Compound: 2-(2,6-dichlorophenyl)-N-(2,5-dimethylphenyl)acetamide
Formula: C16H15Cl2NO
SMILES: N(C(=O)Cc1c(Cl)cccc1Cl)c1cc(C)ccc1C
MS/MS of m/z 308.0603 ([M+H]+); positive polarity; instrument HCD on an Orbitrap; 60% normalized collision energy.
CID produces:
**over 30%** 107.073 122.096 158.976
**5 to 30%** 105.070
**up to 5%** 106.065 123.080
